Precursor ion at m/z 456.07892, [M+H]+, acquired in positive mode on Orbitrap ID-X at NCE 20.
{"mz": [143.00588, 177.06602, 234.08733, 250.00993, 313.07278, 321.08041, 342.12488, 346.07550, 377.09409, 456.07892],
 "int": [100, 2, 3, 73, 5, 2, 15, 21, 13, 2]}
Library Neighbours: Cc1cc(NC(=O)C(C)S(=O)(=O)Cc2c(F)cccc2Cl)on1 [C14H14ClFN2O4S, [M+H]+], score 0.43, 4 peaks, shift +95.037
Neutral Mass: 455.0718
Candidate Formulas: C19H19ClFN3O5S (-0.3 ppm), C15H20F2N3O7PS (-2.5 ppm), C11H16F6N7O2PS (-2.5 ppm), C10H18ClF3N7O6P (+4.3 ppm), C13H15F2N5O11 (-4.3 ppm); 177 CHNOPSFCl formulas within 5 ppm
Formula: C19H19ClFN3O5S
Fragments: 346.07550 C17H14ClFN3O2+; 342.12488 C18H17FN3O3+; 250.00993 C9H10ClFNO2S+; 234.08733 C11H12N3O3+; 143.00588 C7H5ClF+
Smiles: COc1ccc(OC)c(-c2noc(CN(Cc3c(F)cccc3Cl)S(C)(=O)=O)n2)c1
